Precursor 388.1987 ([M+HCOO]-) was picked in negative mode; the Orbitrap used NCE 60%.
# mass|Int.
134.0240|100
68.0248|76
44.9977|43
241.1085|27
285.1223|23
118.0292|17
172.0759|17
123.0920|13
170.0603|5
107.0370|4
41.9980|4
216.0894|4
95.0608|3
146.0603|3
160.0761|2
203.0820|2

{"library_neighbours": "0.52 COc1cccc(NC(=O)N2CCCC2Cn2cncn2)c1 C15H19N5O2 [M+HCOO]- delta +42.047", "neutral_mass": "343.2008", "formula": "C18H25N5O2", "precursor_ion": "C19H26N5O4-", "diagnostic_ions": "41.9980 = cyanate", "groups": "urea, benzene ring, piperidine", "smiles": "CCCCOc1ccc(NC(=O)N2CCC(n3ccnn3)CC2)cc1"}
